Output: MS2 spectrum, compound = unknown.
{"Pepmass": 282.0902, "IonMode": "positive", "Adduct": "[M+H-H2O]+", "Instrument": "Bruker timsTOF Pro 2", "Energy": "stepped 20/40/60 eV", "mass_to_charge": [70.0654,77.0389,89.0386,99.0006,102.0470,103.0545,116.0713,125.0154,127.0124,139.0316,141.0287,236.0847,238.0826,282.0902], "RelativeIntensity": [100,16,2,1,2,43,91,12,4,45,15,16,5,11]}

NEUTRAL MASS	299.0940
PRECURSOR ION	C12H16N3O3S+
DIAGNOSTIC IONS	77.0389 = phenyl
FORMULA	C12H17N3O4S
GROUPS	amide, sulfonamide, benzene ring
SMILES	CNS(=O)(=O)c1ccc(C(=O)NCCCC(N)=O)cc1
NAME	4-{[4-(methylsulfamoyl)phenyl]formamido}butanamide
